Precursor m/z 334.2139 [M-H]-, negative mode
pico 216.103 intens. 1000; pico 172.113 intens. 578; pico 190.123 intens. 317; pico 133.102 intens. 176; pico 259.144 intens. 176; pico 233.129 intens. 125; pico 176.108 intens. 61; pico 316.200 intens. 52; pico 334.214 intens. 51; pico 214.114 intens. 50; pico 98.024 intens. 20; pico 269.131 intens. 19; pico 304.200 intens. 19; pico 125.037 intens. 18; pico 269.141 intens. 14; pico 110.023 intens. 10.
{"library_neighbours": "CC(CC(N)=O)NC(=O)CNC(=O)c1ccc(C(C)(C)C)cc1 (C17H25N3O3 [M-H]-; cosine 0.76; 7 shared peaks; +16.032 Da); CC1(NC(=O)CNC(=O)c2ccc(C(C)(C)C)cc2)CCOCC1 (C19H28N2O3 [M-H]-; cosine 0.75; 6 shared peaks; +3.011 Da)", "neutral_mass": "335.2209", "candidate_formulas": "C18H29N3O3 (+0.8 ppm), C16H31F2N3S (+1.5 ppm), C11H26FN9O2 (+5.5 ppm), C18H32ClF2N (+6.1 ppm), C16H26FN7 (-6.5 ppm); 16 CHNOPSFCl formulas within 10 ppm", "formula": "C18H29N3O3", "fragments": "259.144 C15H19N2O2-; 216.103 C13H14NO2-; 190.123 C12H16NO-; 172.113 C12H14N-; 133.102 C10H13-", "smiles": "CN(C)CC(CO)NC(=O)CNC(=O)c1ccc(C(C)(C)C)cc1", "instrument": "Bruker timsTOF Pro 2", "collision_energy": "40 eV", "ccs": "194.2"}
